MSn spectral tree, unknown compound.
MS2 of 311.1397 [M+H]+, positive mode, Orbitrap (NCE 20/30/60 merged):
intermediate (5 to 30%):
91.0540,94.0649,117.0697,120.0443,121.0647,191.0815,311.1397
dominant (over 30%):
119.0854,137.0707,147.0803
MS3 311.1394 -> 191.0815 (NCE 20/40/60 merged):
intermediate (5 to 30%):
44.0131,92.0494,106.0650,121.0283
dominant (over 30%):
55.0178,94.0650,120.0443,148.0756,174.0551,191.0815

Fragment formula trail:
C18H19N2O3+ -(C8H8O)-> C10H11N2O2+
FORMULA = C18H18N2O3
SMILES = Cc1ccc2c(c1)CCC(C(=O)Nc1ccc(C(N)=O)cc1)O2
